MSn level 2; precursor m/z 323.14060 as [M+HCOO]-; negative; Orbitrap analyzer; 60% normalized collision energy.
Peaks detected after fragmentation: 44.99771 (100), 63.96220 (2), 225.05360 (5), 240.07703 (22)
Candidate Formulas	C18H18N2O (+1.7 ppm), C10H19F5N2O (+2.3 ppm), C15H19FN2O2 (-2.4 ppm), C10H22N4O3S (+4.1 ppm), C16H23O2P (-4.2 ppm); 9 CHNOPSFCl formulas within 5 ppm
Formula	C15H19FN2O2
Groups	alcohol; urea; benzene ring; aryl fluoride
Smiles	O=C(NC1CC(c2ccccc2F)C1)N1CC(CO)C1
Name	3-(hydroxymethyl)-N-[(1r,3r)-3-(2-fluorophenyl)cyclobutyl]azetidine-1-carboxamide
